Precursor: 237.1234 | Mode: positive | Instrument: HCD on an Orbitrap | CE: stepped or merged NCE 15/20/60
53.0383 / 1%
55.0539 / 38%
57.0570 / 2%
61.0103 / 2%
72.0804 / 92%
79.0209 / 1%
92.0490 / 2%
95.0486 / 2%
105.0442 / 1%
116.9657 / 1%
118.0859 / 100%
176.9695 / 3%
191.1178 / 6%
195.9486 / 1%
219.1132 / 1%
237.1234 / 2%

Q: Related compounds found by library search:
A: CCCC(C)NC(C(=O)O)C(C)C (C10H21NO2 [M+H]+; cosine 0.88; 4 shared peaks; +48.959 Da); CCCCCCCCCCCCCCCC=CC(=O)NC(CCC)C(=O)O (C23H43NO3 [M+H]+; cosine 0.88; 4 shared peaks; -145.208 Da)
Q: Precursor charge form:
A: [M+H]+
Q: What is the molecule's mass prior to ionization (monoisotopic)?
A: 236.1161
Q: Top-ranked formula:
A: C12H16N2O3
Q: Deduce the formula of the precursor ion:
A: C12H17N2O3+
Q: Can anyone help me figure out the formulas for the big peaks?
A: 118.0859 C5H12NO2+, 72.0804 C4H10N+, 55.0539 C4H7+
Q: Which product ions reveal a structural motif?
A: 72.0804 = valine immonium
Q: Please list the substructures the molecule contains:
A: carboxylic acid, urea, benzene ring
Q: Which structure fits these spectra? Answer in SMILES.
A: CC(C)C(NC(=O)Nc1ccccc1)C(=O)O
Q: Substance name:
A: 2-[(anilinocarbonyl)amino]-3-methylbutanoic acid
